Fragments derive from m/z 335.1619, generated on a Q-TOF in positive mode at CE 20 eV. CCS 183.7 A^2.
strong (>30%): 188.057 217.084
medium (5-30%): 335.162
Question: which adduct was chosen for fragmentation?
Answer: [M+H]+
Question: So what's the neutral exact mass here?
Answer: 334.1542
Question: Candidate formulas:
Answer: C18H18N6O (+1.2 ppm), C14H23FN2O6 (+1.8 ppm), C18H26N2S2 (+2.6 ppm); 49 CHNOPSFCl formulas within 10 ppm
Question: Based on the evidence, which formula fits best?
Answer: C18H18N6O
Question: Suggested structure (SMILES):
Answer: CC1CN(C(=O)Nc2cnn(-c3ncccn3)c2)C1c1ccccc1
